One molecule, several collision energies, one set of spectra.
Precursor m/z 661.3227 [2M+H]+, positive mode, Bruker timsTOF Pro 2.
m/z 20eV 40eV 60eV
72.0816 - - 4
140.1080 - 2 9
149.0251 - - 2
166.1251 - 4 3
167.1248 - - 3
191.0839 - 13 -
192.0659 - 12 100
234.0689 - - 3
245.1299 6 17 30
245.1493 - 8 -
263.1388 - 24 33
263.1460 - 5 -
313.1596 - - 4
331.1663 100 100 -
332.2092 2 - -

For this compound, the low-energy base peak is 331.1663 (C18H23N2O4+) and the high-energy base peak is 192.0659 (C10H10NO3+).
fragments: 331.1663 C18H23N2O4+; 263.1388 C14H19N2O3+; 245.1299 C14H17N2O2+; 192.0659 C10H10NO3+
formula: C18H22N2O4
smiles: CC1(C)CN(C(=O)C2CC2)CCN1C(=O)c1cccc(C(=O)O)c1
